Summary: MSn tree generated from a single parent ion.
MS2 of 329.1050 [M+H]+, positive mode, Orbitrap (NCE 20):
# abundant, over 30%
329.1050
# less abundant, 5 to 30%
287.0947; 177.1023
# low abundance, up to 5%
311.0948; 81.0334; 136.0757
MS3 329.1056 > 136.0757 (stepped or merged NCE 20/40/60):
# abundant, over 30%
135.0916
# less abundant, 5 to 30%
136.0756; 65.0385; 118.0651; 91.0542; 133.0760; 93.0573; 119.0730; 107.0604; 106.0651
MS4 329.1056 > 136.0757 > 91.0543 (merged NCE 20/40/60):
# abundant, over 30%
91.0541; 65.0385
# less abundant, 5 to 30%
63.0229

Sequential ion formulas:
C18H18ClN2O2+ -(C10H8ClNO)-> C8H10NO+ -(CH3NO)-> C7H7+
formula	C18H17ClN2O2
smiles	CC(=O)N1CCc2ccc(NC(=O)Cc3ccc(Cl)cc3)cc21
